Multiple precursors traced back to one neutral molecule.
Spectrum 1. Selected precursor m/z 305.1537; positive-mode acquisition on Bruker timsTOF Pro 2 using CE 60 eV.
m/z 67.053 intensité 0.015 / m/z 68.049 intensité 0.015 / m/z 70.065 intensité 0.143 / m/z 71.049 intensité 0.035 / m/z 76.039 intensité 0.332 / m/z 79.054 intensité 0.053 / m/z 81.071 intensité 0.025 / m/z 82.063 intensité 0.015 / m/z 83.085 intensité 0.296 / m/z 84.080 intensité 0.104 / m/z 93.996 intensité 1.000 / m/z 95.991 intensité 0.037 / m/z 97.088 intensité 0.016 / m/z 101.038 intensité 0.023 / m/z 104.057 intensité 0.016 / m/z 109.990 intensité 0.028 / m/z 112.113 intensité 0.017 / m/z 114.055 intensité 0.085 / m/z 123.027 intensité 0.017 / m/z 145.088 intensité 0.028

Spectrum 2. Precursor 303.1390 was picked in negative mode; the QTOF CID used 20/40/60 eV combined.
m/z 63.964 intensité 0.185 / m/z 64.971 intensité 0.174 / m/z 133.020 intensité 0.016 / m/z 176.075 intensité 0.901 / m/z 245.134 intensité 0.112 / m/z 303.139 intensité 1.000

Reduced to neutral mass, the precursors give 304.1464 from 305.1537 as [M+H]+; 304.1463 from 303.1390 as [M-H]-.
Formula: C13H24N2O4S
Fragments: from the [M+H]+ precursor, 93.996 CH4NO2S+; 84.080 C5H10N+; 83.085 C6H11+; 76.039 C2H6NO2+; 70.065 C4H8N+
Smiles: C(=O)(O)CN(CC1CC1)S(=O)(=O)N(C)C1CCCCC1
